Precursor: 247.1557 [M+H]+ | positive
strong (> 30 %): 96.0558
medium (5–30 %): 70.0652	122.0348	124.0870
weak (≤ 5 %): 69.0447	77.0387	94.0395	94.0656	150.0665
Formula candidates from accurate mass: C13H18N4O (+1.5 ppm), C10H19FN4O2 (-3.2 ppm), C12H23ClN2O (-6.0 ppm), C8H18F4N4 (+6.8 ppm); 7 CHNOPSFCl formulas within 10 ppm
Give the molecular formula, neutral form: C13H18N4O
Functional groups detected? amide, secondary amine, pyrrolidine, pyrazole
What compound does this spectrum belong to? 1-{4H,5H,6H,7H-pyrazolo[1,5-a]pyrimidine-4-carbonyl}-5-azaspiro[2.4]heptane
Give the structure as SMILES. O=C(C1CC12CCNC2)N1CCCn2nccc21
Which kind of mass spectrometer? Bruker timsTOF Pro 2
CE: 60 eV
CCS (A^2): 158.9
